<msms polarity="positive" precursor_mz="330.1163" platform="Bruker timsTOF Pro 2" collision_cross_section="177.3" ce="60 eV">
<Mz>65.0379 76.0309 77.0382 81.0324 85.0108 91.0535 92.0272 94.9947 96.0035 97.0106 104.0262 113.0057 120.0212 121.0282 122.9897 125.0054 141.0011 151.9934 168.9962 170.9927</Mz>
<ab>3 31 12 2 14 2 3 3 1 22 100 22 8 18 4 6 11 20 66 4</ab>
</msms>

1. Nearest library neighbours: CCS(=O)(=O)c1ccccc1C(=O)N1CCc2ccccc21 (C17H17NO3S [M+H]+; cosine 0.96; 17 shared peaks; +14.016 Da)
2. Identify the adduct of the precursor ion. [M+H]+
3. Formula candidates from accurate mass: C18H19NO3S (+1.4 ppm), C11H13F6N5 (+4.6 ppm), C9H24N5O2PS2 (-5.7 ppm), C11H19F3N3O3P (-7.9 ppm); 58 CHNOPSFCl formulas within 10 ppm
4. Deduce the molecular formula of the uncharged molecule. C18H19NO3S
5. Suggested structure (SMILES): CCS(=O)(=O)c1ccccc1C(=O)Nc1ccc2c(c1)CCC2
